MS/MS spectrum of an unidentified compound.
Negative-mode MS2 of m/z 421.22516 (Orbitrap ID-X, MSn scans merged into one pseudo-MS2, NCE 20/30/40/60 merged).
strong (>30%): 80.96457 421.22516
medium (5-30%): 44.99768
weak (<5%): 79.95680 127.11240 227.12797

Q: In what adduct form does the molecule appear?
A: [M-H]-
Q: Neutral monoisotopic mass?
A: 422.2338
Q: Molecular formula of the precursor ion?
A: C20H37O7S-
Q: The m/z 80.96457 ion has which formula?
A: HO3S-
Q: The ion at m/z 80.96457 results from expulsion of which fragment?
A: C20H36O4
Q: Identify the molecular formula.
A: C20H38O7S
Q: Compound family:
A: Lipids and lipid-like molecules > Fatty Acyls > Fatty acid esters
Q: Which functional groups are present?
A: ester; sulfonic acid
Q: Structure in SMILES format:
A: CCCCC(CC)COC(=O)CC(C(=O)OCC(CC)CCCC)S(=O)(=O)O
Q: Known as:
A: Docusate
